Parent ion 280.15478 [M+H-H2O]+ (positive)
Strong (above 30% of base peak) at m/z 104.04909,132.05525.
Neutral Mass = 297.1576
Candidate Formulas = C8H23N7O3S (-0.8 ppm), C11H19F4N5 (+1.4 ppm), C16H27NS2 (-1.4 ppm), C15H23NO5 (+1.5 ppm), C9H24N5O4P (+5.0 ppm); 10 CHNOPSFCl formulas within 5 ppm
Formula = C15H23NO5
Instrument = Orbitrap ID-X
Collision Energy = NCE 60%
